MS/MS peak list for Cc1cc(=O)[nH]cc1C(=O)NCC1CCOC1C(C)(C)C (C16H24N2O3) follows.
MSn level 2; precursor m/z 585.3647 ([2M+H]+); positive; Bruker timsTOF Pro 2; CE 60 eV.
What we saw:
123.1173[3%] = C9H15+
136.0397[100%] = C7H6NO2+
153.0666[7%] = C7H9N2O2+
158.1542[9%] = C9H20NO+
CCS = 237.3
